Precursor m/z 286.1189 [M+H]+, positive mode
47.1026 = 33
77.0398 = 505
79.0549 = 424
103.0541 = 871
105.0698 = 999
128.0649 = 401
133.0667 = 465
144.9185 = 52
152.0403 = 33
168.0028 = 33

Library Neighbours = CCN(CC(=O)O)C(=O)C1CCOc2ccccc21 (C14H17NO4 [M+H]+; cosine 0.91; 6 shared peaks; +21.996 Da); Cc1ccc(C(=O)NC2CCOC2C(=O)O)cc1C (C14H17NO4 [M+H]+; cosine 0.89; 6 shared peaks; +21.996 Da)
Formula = C15H15N3O3
Precursor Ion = C15H16N3O3+
Diagnostic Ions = 77.0398 = phenyl
Rdbe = 10
Groups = amide, benzene ring
Smiles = NC(=O)c1cc(C(=O)NC2CCOc3ccccc32)c[nH]1
Name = N4-(3,4-dihydro-2H-1-benzopyran-4-yl)-1H-pyrrole-2,4-dicarboxamide
Instrument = Bruker timsTOF Pro 2
Collision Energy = 60 eV
Ccs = 247.2
